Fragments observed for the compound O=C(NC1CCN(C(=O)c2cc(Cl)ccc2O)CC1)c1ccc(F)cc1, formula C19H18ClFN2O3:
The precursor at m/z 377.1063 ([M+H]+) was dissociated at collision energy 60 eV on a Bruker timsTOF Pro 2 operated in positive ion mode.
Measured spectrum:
123.0245 : 999 "C7H4FO+"
154.9898 : 998 "C7H4ClO2+"
98.9999 : 509 "C5H4Cl+"
95.0294 : 474 "C6H4F+"
126.9952 : 423
72.9840 : 104
84.0800 : 51 "C5H10N+"
75.0228 : 44 "C6H3+"
74.0153 : 32 "C6H2+"
